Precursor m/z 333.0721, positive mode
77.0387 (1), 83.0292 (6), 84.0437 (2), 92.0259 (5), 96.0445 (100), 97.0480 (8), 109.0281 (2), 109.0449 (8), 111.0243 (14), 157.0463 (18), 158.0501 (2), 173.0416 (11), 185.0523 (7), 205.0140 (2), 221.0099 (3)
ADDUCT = [M+H]+
CANDIDATE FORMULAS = C21H10F2O2 (-0.2 ppm), C13H14F2N2O4S (+1.8 ppm), C8H15ClF2N6O2S (+4.4 ppm), C10H12F4N2O6 (+5.0 ppm), C9H14ClN8O2P (-5.3 ppm); 98 CHNOPSFCl formulas within 10 ppm
FORMULA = C13H14F2N2O4S
PRECURSOR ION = C13H15F2N2O4S+
SMILES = Cc1cnc(CNS(=O)(=O)c2ccc(OCC(F)F)cc2)o1
NAME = 4-(2,2-difluoroethoxy)-N-[(5-methyl-1,3-oxazol-2-yl)methyl]benzene-1-sulfonamide
INSTRUMENT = Bruker timsTOF Pro 2
COLLISION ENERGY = 40 eV
CCS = 175.4
